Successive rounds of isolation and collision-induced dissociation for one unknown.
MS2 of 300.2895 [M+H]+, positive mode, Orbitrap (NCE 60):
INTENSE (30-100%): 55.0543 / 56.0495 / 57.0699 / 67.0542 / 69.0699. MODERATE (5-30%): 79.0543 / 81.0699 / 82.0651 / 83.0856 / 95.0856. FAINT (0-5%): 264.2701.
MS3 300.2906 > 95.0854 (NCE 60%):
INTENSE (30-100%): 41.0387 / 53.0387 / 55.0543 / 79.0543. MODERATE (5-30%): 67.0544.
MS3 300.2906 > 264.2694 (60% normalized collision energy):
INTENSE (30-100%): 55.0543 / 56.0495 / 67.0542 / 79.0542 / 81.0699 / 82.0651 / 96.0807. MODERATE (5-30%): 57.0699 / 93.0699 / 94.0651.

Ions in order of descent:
C18H38NO2+ -(C11H27NO2)-> C7H11+
C18H38NO2+ -(H4O2)-> C18H34N+
{"formula": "C18H37NO2", "np_class": "Fatty acids; Sphingolipids; Sphingoid bases", "smiles": "CCCCCCCCCCCCCC=CC(O)C(N)CO", "name": "sphingosine"}
